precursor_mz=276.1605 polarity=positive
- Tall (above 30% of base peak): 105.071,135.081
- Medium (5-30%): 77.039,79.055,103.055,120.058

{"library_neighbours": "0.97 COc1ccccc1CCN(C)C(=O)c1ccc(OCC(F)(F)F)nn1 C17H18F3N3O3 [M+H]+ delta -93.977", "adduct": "[M+H-NH3]+", "formula": "C16H24N2O3", "precursor_ion": "C16H22NO3+", "rdbe": "6", "smiles": "COc1ccccc1C(C)CC(=O)N(CC(N)=O)C(C)C", "name": "N-(carbamoylmethyl)-3-(2-methoxyphenyl)-N-(propan-2-yl)butanamide", "instrument": "Bruker timsTOF Pro 2", "collision_energy": "40 eV"}
